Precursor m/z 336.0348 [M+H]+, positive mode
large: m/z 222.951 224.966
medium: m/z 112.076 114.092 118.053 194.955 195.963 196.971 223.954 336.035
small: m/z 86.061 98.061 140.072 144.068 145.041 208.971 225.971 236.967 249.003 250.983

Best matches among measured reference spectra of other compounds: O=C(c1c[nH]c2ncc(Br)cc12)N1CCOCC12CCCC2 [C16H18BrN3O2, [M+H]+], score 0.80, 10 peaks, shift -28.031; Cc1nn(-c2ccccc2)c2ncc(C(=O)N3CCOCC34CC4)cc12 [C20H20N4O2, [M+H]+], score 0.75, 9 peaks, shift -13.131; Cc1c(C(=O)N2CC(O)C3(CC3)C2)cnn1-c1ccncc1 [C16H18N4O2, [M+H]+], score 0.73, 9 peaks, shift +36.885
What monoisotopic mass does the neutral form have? 335.0269
Molecular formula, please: C14H14BrN3O2
What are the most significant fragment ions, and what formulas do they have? 224.966 C8H6BrN2O+; 222.951 C8H4BrN2O+; 114.092 C6H12NO+
Unsaturation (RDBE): 9
Tentative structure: O=C(c1c[nH]c2ncc(Br)cc12)N1CCOCC12CC2
What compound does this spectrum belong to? 4-{5-bromo-1H-pyrrolo[2,3-b]pyridine-3-carbonyl}-7-oxa-4-azaspiro[2.5]octane
Instrument: Bruker timsTOF Pro 2
Energy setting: 40 eV
Collision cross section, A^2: 171.7
